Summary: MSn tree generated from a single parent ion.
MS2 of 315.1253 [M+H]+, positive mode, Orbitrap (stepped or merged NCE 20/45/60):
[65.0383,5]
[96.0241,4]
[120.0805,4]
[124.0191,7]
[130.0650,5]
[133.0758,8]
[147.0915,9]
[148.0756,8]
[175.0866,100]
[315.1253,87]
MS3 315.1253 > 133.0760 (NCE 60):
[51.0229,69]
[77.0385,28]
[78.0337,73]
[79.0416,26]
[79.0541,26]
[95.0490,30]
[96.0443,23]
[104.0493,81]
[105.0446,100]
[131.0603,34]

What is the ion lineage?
C16H16FN4O2+ -(C8H7FN2O2)-> C8H9N2+
FORMULA	C16H15FN4O2
SMILES	C1CCN(c2cncc(CNC(=O)c3cncc(F)c3)c2)C1=O
